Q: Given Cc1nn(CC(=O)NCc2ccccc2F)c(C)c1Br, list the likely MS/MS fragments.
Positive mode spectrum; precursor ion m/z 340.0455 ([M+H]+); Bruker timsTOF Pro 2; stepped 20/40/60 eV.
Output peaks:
strong (>30%): 109.045 [C7H6F+]
medium (5-30%): 83.030 186.987 [C6H8BrN2+] 340.046 [C14H16BrFN3O+]
weak (<5%): 107.061 [C6H7N2+]
